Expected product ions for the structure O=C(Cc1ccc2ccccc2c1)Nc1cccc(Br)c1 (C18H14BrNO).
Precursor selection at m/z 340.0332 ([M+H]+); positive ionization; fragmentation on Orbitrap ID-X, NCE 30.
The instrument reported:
major [above 30% of base peak]:
141.0694 [C11H9+]
moderate [5-30%]:
93.0569 [C6H7N+] 171.9752 [C6H7BrN+]
minor [below 5%]:
340.0328 [C18H15BrNO+]
